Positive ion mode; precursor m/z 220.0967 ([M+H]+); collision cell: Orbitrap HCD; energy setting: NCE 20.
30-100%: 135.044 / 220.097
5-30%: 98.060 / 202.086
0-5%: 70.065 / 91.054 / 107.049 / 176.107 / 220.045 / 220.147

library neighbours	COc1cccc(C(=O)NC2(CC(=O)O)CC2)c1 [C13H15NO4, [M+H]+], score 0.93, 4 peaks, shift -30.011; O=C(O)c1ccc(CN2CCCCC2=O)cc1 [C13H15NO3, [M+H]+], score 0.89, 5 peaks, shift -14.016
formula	C12H13NO3
precursor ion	C12H14NO3+
fragments	202.086 C12H12NO2+; 135.044 C8H7O2+; 98.060 C5H8NO+
smiles	O=C(O)c1ccc(CN2CCCC2=O)cc1
